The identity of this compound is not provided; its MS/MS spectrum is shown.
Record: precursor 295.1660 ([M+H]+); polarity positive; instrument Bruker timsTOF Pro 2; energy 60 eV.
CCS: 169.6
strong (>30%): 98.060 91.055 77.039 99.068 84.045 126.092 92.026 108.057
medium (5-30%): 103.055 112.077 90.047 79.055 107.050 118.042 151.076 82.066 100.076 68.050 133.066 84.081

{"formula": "C15H22N2O4", "smiles": "COc1cccc(OCCN2CCOC(C)C2C(N)=O)c1"}
